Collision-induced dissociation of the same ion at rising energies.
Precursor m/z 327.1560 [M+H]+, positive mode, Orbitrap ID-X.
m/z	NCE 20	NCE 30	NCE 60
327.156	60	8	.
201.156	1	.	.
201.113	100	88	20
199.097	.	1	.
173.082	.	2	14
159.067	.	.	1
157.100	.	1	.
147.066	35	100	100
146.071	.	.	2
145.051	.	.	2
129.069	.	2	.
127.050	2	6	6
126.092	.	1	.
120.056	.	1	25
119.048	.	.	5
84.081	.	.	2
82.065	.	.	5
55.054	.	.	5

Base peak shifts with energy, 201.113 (C11H13N4+) first, then 147.066 (C7H7N4+) at the top of the ramp.
FORMULA	C16H18N6O2
SMILES	COc1cnc(OC2CCN(c3ccc4nccn4n3)CC2)nc1
